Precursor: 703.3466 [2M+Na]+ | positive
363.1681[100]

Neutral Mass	340.1787
Formula	C20H24N2O3
Fragments	363.1681 C20H24N2NaO3+
Rdbe	10
Instrument	Bruker timsTOF Pro 2
Collision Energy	60 eV
Ccs	254.0
